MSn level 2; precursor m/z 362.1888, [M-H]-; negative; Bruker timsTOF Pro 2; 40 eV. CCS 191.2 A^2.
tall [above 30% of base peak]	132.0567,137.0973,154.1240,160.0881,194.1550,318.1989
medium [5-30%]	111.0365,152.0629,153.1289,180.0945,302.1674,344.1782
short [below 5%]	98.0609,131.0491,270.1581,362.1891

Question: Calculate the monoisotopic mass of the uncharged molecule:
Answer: 363.1958
Question: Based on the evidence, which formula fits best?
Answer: C19H26FN3O3
Question: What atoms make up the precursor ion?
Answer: C19H25FN3O3-
Question: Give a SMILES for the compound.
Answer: O=C(O)CC1(CC(=O)NC2CCN(c3ncccc3F)C2)CCCCC1
